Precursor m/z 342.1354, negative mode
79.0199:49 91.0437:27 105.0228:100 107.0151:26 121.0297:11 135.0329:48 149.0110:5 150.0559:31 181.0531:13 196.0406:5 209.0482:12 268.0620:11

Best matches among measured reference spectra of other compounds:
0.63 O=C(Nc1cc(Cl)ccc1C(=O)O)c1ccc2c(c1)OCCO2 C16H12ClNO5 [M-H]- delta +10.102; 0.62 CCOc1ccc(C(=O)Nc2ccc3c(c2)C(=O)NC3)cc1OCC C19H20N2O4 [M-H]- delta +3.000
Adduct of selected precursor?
[M-H]-
Provide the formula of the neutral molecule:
C19H21NO5
Proposed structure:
CCOc1ccc(C(=O)Nc2ccc(C(=O)OC)cc2)cc1OCC
Instrument:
Bruker timsTOF Pro 2
Energy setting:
60 eV
Collision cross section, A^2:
193.3
